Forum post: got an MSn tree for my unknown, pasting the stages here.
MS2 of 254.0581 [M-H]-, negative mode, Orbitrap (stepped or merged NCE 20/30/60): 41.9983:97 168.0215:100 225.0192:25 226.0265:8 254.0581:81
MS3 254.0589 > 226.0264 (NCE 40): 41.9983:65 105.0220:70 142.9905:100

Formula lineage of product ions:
C12H13ClNO3- -(C2H4)-> C10H9ClNO3-
1. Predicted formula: C12H14ClNO3
2. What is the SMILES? c1cc(C(=O)NC(C)CC(=O)O)c(C)cc1Cl
